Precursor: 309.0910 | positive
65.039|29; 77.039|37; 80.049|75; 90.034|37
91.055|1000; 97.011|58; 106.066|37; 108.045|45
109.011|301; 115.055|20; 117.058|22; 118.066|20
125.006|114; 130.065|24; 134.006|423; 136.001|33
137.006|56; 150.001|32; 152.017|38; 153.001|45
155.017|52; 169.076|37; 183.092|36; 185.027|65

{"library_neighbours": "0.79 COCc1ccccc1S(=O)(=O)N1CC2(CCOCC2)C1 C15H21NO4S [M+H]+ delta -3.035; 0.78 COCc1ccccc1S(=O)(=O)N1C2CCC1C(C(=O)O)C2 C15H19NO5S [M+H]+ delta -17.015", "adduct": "[M+H]+", "candidate_formulas": "C13H14FN4O2P (-0.4 ppm), C14H16N2O4S (+2.1 ppm), C17H13ClN4 (+2.8 ppm); 62 CHNOPSFCl formulas within 10 ppm", "formula": "C14H16N2O4S", "fragments": "185.027 C8H9O3S+, 155.017 C7H7O2S+, 137.006 C7H5OS+, 125.006 C6H5OS+, 109.011 C6H5S+, 97.011 C5H5S+, 91.055 C7H7+, 80.049 C5H6N+", "diagnostic_ions": "91.055 = benzyl/tropylium", "smiles": "COCc1ccccc1S(=O)(=O)Nc1nocc1C1CC1", "instrument": "Bruker timsTOF Pro 2", "collision_energy": "40 eV", "ccs": "162.0"}
